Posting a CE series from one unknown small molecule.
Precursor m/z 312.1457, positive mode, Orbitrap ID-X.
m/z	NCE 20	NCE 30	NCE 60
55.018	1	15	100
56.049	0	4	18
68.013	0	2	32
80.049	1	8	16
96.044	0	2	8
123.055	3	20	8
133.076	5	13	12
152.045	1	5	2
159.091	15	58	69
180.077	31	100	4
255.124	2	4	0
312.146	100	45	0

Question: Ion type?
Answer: [M+H]+
Question: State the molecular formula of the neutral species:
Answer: C16H17N5O2
Question: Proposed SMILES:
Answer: Cc1nc2ccccc2n1C1CN(c2cc(=O)n(C)c(=O)[nH]2)C1
